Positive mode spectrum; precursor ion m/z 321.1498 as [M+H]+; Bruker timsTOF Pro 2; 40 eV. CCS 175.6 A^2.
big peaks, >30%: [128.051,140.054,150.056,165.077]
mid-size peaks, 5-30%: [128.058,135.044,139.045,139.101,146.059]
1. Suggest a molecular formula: C14H20N6OS
2. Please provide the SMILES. Cc1csc(C(C)CNC(=O)Nc2cnc(N(C)C)nc2)n1
